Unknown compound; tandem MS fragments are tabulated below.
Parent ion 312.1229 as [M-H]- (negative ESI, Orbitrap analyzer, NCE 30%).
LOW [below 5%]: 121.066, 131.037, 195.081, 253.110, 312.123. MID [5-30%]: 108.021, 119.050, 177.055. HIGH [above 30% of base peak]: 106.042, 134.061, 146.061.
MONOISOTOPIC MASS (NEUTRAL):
313.1314
Looking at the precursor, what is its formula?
C18H18NO4-
Identify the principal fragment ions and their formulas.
177.055 C10H9O3-, 146.061 C9H8NO-, 134.061 C8H8NO-, 119.050 C8H7O-, 106.042 C7H6O-
The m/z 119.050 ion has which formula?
C8H7O-
Loss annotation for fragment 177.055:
C8H9NO
Neutral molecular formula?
C18H19NO4
Anyone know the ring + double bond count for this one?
10
What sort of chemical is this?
Carboxylic acids and derivatives / Amino acids, peptides, and analogues
Groups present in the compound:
carboxylic acid; amide; methoxy; benzene ring
Report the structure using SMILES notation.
COc1ccccc1CC(C(=O)O)N(C)C(=O)c1ccccc1
